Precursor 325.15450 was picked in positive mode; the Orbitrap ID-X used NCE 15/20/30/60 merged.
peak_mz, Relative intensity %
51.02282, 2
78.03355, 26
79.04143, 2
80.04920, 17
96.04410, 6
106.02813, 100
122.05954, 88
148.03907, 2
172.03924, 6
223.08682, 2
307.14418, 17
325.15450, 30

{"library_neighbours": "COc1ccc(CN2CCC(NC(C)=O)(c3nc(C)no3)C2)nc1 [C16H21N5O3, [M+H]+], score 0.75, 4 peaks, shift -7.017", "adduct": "[M+H]+", "formula": "C19H20N2O3", "rdbe": "11", "groups": "lactam; ketone; alcohol; benzene ring; pyridine", "smiles": "CCCCN1C(=O)C(O)(CC(=O)c2cccnc2)c2ccccc21"}
